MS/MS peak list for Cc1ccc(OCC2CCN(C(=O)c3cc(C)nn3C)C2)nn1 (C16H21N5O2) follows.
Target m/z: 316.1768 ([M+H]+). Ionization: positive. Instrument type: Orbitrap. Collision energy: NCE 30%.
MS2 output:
High [>30%]: 141.0657 123.0552 [C6H7N2O+]
Mid [5-30%]: 316.1766 [C16H22N5O2+] 206.1289 [C11H16N3O+] 177.1023 [C10H13N2O+] 152.0817 [C7H10N3O+]
Low [<5%]: 220.1082 [C11H14N3O2+] 176.1182 [C10H14N3+] 165.1023 [C9H13N2O+] 149.1073 [C9H13N2+]
